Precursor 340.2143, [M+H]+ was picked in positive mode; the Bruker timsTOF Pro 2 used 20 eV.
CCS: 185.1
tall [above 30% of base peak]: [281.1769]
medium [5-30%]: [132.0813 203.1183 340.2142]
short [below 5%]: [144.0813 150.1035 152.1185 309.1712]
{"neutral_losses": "CH5N (methylamine) to 309.1712", "formula": "C19H25N5O", "smiles": "n1nc(C2CCC2)n(C)c1CN1Cc2ccccc2CC1C(=O)NC", "name": "2-[(5-cyclobutyl-4-methyl-4H-1,2,4-triazol-3-yl)methyl]-N-methyl-1,2,3,4-tetrahydroisoquinoline-3-carboxamide"}
